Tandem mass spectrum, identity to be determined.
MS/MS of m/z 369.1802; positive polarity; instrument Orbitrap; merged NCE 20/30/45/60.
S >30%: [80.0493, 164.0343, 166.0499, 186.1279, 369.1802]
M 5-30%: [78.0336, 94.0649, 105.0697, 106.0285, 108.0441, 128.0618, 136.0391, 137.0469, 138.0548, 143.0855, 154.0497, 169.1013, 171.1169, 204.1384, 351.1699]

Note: [M+H]+ assumed; M = 369.1802 - 1.0073 = 368.1729 Da.
34 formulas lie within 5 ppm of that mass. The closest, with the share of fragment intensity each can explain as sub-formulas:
C16H25ClN6O2 +0.5 ppm, 100%
C15H25N6O3P +0.9 ppm, 100%
C21H24N2O4 -1.9 ppm, 100%
C14H21FN8O3 +2.3 ppm, 97%
C18H25FN2O5 -5.0 ppm, 100%
Tie-break: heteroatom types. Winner C21H24N2O4 (-1.9 ppm, RDBE 11); runner-up C16H25ClN6O2 needs more element kinds.
Identify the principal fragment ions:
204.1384 C13H18NO+, loss of C8H7NO3
186.1279 C13H16N+, loss of C8H9NO4
166.0499 C8H8NO3+, loss of C13H17NO
164.0343 C8H6NO3+, loss of C13H19NO
143.0855 C11H11+, loss of C10H14N2O4
108.0441 C6H6NO+, loss of C15H19NO3
80.0493 C5H6N+, loss of C16H19NO4
Structural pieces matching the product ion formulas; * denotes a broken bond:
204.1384 *N1CCC(C(O)c2ccccc2C)CC1
186.1279 *C(c1ccccc1C)C1CCN(*)CC1
166.0499 *C(=O)c1cncc(C(=O)OC)c1
164.0343 *C(=O)c1cncc(C(=O)OC)c1
ID: COC(=O)c1cncc(C(=O)N2CCC(C(O)c3ccccc3C)CC2)c1  FORMULA: C21H24N2O4
